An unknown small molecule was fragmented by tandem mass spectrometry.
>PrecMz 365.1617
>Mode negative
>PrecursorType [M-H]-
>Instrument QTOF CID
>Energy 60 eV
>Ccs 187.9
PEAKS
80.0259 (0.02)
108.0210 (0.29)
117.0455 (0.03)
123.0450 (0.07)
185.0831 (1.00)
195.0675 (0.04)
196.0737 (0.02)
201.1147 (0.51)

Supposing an [M-H]- ion, M works out to 365.1617 + 1.0073 = 366.1690 Da.
Accurate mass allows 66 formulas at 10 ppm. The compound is C20H22N4O3 (-0.6 ppm, 12 rings plus double bonds).
The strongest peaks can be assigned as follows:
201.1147 C11H13N4-, loss of C9H8O3
195.0675 C11H7N4-, loss of C9H14O3
185.0831 C10H9N4-, loss of C10H12O3
123.0450 C7H7O2-, loss of C13H14N4O
Fragment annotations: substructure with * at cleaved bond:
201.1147 *Nc1ccccc1-c1nc(C(C)C)n[nH]1
123.0450 *Oc1cccc(OC)c1
The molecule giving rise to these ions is COc1cccc(OCC(=O)Nc2ccccc2-c2nc(C(C)C)n[nH]2)c1 (C20H22N4O3).
